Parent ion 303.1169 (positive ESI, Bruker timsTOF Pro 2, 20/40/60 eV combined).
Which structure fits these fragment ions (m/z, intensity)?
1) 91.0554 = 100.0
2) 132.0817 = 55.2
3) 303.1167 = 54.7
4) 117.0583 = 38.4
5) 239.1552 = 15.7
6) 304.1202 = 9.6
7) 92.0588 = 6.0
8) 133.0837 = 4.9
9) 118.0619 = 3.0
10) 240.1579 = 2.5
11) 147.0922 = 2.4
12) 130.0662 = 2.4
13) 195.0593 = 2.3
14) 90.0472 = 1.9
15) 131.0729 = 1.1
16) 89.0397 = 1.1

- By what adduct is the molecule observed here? [M+H]+
- What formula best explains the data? C16H18N2O2S
- Suggested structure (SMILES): O=S(=O)(Cc1ccccc1)NCC1(c2ccccn2)CC1
- Assigned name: 1-phenyl-N-{[1-(pyridin-2-yl)cyclopropyl]methyl}methanesulfonamide
